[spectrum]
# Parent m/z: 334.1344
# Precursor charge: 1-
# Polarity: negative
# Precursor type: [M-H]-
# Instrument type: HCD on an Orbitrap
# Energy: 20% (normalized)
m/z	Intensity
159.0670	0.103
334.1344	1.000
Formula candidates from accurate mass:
C15H27ClNO3P (-0.1 ppm), C15H21N5O2S (+0.2 ppm), C23H17N3 (-1.7 ppm), C9H24Cl2FN7O (+4.0 ppm), C13H26N3O3PS (-4.7 ppm); 24 CHNOPSFCl formulas within 5 ppm
Assigned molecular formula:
C15H21N5O2S
Composition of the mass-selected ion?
C15H20N5O2S-
Exercise: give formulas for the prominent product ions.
159.0670 C8H7N4-
Which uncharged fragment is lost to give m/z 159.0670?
C7H13NO2S
What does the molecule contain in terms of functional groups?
sulfonamide; pyrimidine
Resolved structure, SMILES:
Cc1cc2ncnc(N3CC(CN(C)S(=O)(=O)C4CC4)C3)c2[nH]1
Name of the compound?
N-methyl-N-[(1-{6-methyl-5H-pyrrolo[3,2-d]pyrimidin-4-yl}azetidin-3-yl)methyl]cyclopropanesulfonamide
